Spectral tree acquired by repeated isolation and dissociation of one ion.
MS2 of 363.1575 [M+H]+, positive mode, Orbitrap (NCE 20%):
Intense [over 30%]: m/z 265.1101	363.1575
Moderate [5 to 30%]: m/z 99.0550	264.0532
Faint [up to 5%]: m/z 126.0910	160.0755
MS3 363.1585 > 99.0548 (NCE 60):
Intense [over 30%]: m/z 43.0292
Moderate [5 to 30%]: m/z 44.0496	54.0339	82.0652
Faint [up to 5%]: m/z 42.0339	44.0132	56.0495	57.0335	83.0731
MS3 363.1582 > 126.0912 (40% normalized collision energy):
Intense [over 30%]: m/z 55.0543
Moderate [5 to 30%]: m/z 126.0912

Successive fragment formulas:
C18H24ClN4O2+ -(C14H17ClN2O)-> C4H7N2O+
C18H24ClN4O2+ -(C11H12ClN3O)-> C7H12NO+
Q: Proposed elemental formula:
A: C18H23ClN4O2
Q: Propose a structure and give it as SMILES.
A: C(Nc1ccc(C(=O)N2CCCCC2C)c(Cl)c1)c1nnc(CC)o1
